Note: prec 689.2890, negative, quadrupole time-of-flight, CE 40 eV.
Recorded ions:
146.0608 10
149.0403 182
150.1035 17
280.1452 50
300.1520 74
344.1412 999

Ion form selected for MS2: [2M-H]-. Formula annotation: C18H20FN3O3. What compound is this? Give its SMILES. O=C(O)c1cnn(C2CCN(C(=O)CCc3ccccc3F)CC2)c1. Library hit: 1-{1-[3-(2-fluorophenyl)propanoyl]piperidin-4-yl}-1H-pyrazole-4-carboxylic acid.
